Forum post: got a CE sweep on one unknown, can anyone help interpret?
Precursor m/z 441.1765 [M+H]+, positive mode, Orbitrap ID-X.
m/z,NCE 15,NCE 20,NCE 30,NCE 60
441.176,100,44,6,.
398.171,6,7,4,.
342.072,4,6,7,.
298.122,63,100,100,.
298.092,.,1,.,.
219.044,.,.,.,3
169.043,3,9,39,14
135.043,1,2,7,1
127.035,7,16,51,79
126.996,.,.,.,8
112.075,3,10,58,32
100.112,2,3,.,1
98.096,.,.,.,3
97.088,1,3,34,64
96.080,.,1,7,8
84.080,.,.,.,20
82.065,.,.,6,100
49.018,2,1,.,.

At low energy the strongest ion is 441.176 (C20H27F2N4O3S+), but at high energy 82.065 (C5H8N+) outgrows it.
Suggest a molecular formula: C20H26F2N4O3S. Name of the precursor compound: N-[(2,4-DIFLUOROPHENYL)METHYL]-3-[(4-METHYLPIPERIDIN-1-YL)SULFONYL]-1-PROPYL-1H-PYRAZOLE-4-CARBOXAMIDE. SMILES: O=S(=O)(c1nn(CCC)cc1C(=O)NCc1ccc(F)cc1F)N1CCC(C)CC1.
